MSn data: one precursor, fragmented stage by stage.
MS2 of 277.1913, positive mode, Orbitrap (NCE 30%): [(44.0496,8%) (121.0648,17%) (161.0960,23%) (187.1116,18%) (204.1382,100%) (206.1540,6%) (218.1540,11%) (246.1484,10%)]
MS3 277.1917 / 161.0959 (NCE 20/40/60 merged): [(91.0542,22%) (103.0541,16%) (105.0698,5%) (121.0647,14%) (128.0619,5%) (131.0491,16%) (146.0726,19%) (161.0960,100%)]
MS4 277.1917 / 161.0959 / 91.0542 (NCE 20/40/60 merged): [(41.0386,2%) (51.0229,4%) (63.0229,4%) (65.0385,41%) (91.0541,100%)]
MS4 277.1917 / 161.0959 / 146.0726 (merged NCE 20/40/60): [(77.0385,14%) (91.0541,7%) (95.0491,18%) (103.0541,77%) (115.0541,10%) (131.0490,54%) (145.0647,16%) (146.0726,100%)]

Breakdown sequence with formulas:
C16H25N2O2+, minus C5H12N2O gives C11H13O+, minus C4H6O gives C7H7+
C16H25N2O2+, minus C5H12N2O gives C11H13O+, minus CH3 gives C10H10O+
1. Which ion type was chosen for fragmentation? [M+H]+
2. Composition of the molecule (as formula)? C16H24N2O2
3. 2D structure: COc1ccc(C2C(CNC(C)=O)CCCN2C)cc1
